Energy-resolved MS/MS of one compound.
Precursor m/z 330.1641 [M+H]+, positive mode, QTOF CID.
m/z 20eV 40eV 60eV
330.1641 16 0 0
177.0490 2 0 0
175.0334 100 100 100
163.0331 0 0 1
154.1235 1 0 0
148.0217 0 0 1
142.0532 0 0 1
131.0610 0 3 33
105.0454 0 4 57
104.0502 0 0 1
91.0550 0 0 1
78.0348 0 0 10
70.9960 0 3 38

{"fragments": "175.0334 C9H7N2S+", "formula": "C18H23N3OS", "smiles": "CCOC1CC2(CCN(Cc3cnc(-c4ccccn4)s3)C2)C1"}
